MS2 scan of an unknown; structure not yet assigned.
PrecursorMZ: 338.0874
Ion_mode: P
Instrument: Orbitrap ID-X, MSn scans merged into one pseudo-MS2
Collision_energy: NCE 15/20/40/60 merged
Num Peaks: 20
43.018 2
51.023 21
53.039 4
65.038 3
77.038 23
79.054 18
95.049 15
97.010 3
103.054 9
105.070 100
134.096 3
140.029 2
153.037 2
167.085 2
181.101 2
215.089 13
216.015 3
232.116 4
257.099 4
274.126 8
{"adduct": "[M+H]+", "precursor_ion": "C16H20NO3S2+", "formula": "C16H19NO3S2", "rdbe": "8", "groups": "ketone, sulfonamide, benzene ring, thiophene", "smiles": "CC(=O)c1ccc(CCNS(=O)(=O)Cc2cccc(C)c2)s1"}
